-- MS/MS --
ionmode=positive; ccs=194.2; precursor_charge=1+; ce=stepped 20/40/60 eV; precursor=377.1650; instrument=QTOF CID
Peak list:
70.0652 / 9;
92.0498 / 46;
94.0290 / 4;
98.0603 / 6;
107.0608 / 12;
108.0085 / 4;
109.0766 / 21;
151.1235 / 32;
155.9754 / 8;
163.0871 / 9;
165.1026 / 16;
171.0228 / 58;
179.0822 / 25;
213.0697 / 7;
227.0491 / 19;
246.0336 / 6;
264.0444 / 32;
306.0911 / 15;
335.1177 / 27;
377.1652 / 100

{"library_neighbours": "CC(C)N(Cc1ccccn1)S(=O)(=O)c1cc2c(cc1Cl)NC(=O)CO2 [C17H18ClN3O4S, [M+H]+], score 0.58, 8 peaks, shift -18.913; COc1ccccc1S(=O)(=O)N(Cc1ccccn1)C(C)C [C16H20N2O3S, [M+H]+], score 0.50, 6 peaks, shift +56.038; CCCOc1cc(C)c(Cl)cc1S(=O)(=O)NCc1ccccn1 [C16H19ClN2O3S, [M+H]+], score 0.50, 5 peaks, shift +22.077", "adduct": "[M+H]+", "candidate_formulas": "C18H24N4O3S (+2.2 ppm), C23H21FN2O2 (-2.6 ppm), C15H23ClF2N6O (-3.4 ppm), C13H30FN2O5PS (-5.3 ppm), C21H26FO3P (-7.0 ppm); 98 CHNOPSFCl formulas within 10 ppm", "formula": "C18H24N4O3S", "groups": "amide; sulfonamide; pyridine; pyrrolidine", "smiles": "CC(C)N(Cc1ccccn1)S(=O)(=O)c1c[nH]c(C(=O)N2CCCC2)c1", "name": "N-(propan-2-yl)-N-[(pyridin-2-yl)methyl]-5-(pyrrolidine-1-carbonyl)-1H-pyrrole-3-sulfonamide"}
